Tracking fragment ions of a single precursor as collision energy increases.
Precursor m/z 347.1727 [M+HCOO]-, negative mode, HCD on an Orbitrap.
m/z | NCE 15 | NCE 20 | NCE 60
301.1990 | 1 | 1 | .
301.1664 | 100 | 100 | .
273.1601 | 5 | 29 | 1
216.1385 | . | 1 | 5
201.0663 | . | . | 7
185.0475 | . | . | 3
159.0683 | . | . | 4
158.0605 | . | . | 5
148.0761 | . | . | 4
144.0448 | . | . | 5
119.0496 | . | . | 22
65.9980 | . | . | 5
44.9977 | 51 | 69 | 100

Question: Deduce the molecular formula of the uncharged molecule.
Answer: C16H22N4O2
Question: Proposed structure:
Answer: CC(c1cccc(O)c1)N(C)C(=O)c1cn(C(C)(C)C)nn1
